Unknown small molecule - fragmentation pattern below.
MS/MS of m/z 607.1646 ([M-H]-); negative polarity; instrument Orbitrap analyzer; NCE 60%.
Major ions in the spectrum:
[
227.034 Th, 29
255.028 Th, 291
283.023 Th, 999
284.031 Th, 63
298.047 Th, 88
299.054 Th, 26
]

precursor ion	C28H31O15-
formula	C28H32O15
np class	Shikimates and Phenylpropanoids / Flavonoids / Flavonols
groups	phenol; alcohol; methoxy; glycoside; benzene ring
smiles	COc1ccc(-c2oc3cc(OC4OC(C)C(O)C(O)C4O)cc(O)c3c(=O)c2OC2OC(CO)C(O)C(O)C2O)cc1
reported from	Asplenium bulbiferum
